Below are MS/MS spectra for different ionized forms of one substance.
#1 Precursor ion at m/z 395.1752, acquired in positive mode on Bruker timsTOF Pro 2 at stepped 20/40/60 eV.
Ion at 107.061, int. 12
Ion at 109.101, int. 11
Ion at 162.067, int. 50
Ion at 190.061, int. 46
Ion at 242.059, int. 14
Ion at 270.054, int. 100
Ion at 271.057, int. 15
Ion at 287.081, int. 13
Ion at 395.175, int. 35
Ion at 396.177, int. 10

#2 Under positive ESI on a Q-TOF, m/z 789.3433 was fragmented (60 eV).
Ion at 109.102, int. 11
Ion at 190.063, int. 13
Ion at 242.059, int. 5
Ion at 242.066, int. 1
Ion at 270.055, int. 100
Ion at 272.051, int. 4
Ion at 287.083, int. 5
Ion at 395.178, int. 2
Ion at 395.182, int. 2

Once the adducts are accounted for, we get 394.1679 from 395.1752 as [M+H]+; 394.1680 from 789.3433 as [2M+H]+.
1. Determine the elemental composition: C18H26N4O4S
2. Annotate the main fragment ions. from the [M+H]+ precursor, 287.081 C10H15N4O4S+; 270.054 C10H12N3O4S+; 242.059 C9H12N3O3S+; 190.061 C9H8N3O2+; 162.067 C8H8N3O+
3. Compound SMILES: CS(=O)(=O)N1CCc2c(ncn(CC(=O)NCCC3=CCCCC3)c2=O)C1
